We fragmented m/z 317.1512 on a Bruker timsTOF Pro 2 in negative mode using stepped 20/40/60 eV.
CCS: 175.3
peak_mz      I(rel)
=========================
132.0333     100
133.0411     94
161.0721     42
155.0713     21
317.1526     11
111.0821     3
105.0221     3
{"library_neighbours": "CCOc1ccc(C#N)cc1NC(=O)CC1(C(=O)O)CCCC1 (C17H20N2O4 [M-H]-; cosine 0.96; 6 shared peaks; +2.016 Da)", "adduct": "[M-H]-", "candidate_formulas": "C17H28ClFS (+0.2 ppm), C17H22N2O4 (+1.6 ppm), C14H23FN2O5 (-2.0 ppm), C12H22F4N2O3 (+5.7 ppm), C7H24Cl2N10 (+7.0 ppm); 33 CHNOPSFCl formulas within 10 ppm", "formula": "C17H22N2O4", "fragments": "161.0721 C9H9N2O-; 155.0713 C8H11O3-; 133.0411 C7H5N2O-; 132.0333 C7H4N2O-; 111.0821 C7H11O-", "rdbe": "8", "smiles": "CCOc1ccc(C#N)cc1NC(=O)CC(CC)(CC)C(=O)O"}
